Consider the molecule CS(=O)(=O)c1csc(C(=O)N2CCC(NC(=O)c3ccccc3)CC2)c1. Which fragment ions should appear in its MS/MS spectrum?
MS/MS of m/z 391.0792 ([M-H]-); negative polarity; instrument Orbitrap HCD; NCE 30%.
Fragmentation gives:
41.9981/11 63.9620/9 78.9854/100 120.0450/24 137.0719/5 160.9730/53 190.0326/5 266.9856/6 270.0251/6 287.0859/9 311.0853/13 391.0792/32
